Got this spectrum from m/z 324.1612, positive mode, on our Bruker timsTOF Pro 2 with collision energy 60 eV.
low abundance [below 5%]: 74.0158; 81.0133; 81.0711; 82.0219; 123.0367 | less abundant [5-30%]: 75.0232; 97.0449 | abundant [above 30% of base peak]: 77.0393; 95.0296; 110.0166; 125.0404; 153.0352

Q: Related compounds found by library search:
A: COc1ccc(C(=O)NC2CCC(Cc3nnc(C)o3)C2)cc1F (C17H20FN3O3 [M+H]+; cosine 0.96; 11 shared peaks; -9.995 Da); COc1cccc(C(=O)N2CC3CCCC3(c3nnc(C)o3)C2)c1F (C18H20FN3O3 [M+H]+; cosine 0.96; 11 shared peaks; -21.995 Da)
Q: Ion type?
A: [M+H]+
Q: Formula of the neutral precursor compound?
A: C17H22FNO4
Q: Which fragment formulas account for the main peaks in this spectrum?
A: 153.0352 C8H6FO2+; 125.0404 C7H6FO+; 110.0166 C6H3FO+; 97.0449 C6H6F+; 95.0296 C6H4F+; 82.0219 C5H3F+; 81.0133 C5H2F+; 75.0232 C6H3+
Q: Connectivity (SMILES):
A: CCOC(=O)C1(NC(=O)c2ccc(OC)c(F)c2)CCCCC1
Q: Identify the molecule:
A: ethyl 1-(3-fluoro-4-methoxybenzamido)cyclohexane-1-carboxylate
